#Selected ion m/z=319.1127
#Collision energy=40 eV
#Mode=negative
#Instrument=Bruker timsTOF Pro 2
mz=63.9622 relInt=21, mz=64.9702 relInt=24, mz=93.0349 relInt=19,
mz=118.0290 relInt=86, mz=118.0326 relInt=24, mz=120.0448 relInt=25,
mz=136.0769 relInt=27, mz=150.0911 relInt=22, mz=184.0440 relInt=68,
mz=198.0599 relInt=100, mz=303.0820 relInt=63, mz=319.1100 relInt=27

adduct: [M-H]-
formula: C16H20N2O3S
smiles: c1(N(C)C)cc(S(=O)(=O)NCc2ccc(O)cc2)ccc1C
name: 3-(dimethylamino)-N-[(4-hydroxyphenyl)methyl]-4-methylbenzene-1-sulfonamide
